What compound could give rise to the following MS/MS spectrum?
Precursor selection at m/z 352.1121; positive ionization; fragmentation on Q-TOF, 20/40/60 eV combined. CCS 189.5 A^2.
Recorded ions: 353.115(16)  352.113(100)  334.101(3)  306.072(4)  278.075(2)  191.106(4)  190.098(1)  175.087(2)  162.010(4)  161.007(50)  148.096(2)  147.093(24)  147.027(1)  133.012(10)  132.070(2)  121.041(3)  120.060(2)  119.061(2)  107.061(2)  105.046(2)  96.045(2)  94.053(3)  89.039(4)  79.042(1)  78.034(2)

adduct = [M+H]+
formula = C19H17N3O2S
smiles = N1(c2cccnc2)CCCC(NC(=O)c2cc3ccccc3s2)C1=O
